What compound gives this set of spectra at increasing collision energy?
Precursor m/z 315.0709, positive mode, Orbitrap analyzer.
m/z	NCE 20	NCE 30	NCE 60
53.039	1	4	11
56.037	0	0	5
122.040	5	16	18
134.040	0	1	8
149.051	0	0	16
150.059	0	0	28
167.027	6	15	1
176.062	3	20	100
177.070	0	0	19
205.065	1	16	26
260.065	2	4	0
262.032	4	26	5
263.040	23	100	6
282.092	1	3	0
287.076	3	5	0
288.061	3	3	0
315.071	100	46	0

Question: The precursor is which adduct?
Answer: [M+H]+
Question: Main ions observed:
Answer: 263.040 C11H8FN4OS+; 262.032 C11H7FN4OS+; 53.039 C4H5+
Question: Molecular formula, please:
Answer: C15H11FN4OS
Question: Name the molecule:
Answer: 3-(but-2-yn-1-ylsulfanyl)-7-(4-fluorophenyl)-7H,8H-[1,2,4]triazolo[4,3-a]pyrazin-8-one
Question: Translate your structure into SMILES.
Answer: CC#CCSc1nnc2c(=O)n(-c3ccc(F)cc3)ccn12
